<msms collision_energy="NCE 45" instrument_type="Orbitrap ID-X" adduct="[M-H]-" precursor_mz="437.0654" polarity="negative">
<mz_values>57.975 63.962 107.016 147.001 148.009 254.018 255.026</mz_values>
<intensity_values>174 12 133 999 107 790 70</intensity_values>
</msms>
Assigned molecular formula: C19H22N2O4S3
So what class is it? Sulfanilides
Please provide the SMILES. c1cc2nc(S(=O)(=O)CCC)sc2cc1NS(=O)(=O)Cc1cc(C)ccc1C
State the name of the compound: 1-(2,5-DIMETHYLPHENYL)-N-[2-(PROPANE-1-SULFONYL)-1,3-BENZOTHIAZOL-6-YL]METHANESULFONAMIDE
